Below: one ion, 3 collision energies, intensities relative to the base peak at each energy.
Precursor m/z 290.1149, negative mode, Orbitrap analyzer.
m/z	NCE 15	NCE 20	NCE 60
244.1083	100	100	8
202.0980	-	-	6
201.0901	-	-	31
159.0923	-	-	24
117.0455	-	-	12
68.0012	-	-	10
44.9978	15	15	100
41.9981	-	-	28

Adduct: [M+HCOO]-
Fragments: 244.1083 C13H14N3O2-, 201.0901 C11H11N3O-, 159.0923 C10H11N2-, 117.0455 C7H5N2-, 41.9981 CNO-
Formula: C13H15N3O2
Class: Benzene and substituted derivatives / Anilides
Smiles: c1cc(C2=NNC(=O)CC2C)ccc1NC(C)=O
